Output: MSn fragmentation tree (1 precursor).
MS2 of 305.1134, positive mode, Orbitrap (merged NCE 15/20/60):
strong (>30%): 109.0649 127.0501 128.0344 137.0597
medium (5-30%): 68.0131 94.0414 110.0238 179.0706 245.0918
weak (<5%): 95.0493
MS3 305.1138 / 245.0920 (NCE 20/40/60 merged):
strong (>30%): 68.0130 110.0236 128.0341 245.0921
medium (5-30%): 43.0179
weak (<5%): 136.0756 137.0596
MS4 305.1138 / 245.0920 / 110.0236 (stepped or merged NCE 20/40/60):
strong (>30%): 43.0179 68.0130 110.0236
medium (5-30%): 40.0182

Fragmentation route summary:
C15H17N2O5+, minus C2H4O2 gives C13H13N2O3+, minus C8H9NO gives C5H4NO2+
Question: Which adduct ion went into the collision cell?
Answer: [M+H]+
Question: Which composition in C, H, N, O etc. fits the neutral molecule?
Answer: C15H16N2O5
Question: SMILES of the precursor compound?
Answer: COc1cccc(C(CC(=O)O)NC(=O)c2ncoc2C)c1
